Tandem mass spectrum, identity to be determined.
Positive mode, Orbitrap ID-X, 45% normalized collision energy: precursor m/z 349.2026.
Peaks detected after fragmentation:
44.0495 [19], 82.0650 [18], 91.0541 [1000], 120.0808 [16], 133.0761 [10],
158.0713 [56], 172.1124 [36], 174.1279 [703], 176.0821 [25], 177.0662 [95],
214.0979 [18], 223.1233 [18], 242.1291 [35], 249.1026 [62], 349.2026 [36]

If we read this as [M+H]+, the neutral should be 349.2026 - 1.0073 = 348.1953 Da.
Of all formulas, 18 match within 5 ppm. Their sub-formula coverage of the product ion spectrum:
C21H24N4O +0.9 ppm, 96%
C11H22F2N10O +2.0 ppm, 92%
C18H25FN4O2 -2.4 ppm, 96%
C19H29N2O2P -3.9 ppm, 90%
C11H25FN10S -4.4 ppm, 86%
Tie-break: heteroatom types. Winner C21H24N4O (+0.9 ppm, RDBE 12); runner-up C18H25FN4O2 needs more element kinds.
Fragment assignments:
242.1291 C14H16N3O+, loss of C7H9N
174.1279 C12H16N+, loss of C9H9N3O
172.1124 C12H14N+, loss of C9H11N3O
158.0713 C9H8N3+, loss of C12H17NO
91.0541 C7H7+, loss of C14H18N4O; benzyl/tropylium
Fragment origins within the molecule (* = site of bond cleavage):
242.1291 *CCC(CC*)NC(=O)c1cn2ccc(C)cc2n1
174.1279 *C1CCN(Cc2ccccc2)CC1
172.1124 *C1CCN(Cc2ccccc2)CC1
91.0541 *Cc1ccccc1
It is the C21H24N4O compound drawn as C1CN(Cc2ccccc2)CCC1NC(=O)c1cn2ccc(C)cc2n1.
